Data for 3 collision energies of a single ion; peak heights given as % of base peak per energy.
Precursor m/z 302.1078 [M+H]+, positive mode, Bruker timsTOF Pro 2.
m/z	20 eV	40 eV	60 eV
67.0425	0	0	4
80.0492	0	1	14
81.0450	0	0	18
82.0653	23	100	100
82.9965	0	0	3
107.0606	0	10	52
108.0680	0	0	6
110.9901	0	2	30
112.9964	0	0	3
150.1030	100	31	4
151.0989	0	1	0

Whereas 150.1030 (C8H12N3+) is the most intense fragment under gentle conditions, 82.0653 (C5H8N+) prevails under harsh ones.
1. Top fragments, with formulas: 150.1030 C8H12N3+, 107.0606 C6H7N2+, 82.0653 C5H8N+, 81.0450 C4H5N2+, 80.0492 C5H6N+
2. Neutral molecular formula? C14H15N5OS
3. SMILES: n1nc(C(C)N2CC(n3cccn3)C2)oc1-c1cccs1
4. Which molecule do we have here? 2-{1-[3-(1H-pyrazol-1-yl)azetidin-1-yl]ethyl}-5-(thiophen-2-yl)-1,3,4-oxadiazole
